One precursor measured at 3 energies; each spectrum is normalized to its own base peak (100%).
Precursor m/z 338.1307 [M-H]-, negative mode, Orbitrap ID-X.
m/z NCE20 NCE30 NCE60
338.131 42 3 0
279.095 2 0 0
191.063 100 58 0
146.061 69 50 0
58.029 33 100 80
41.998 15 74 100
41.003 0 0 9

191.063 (C10H8FN2O-) is most intense at low collision energy but is overtaken by 41.998 (CNO-) at high collision energy.
Question: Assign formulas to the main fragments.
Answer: 191.063 C10H8FN2O-, 146.061 C9H8NO-, 58.029 C2H4NO-, 41.998 CNO-
Question: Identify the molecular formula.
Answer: C19H18FN3O2
Question: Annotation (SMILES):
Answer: Cn1cc(C(=O)NC(CC(N)=O)c2ccccc2)c2cc(F)ccc21
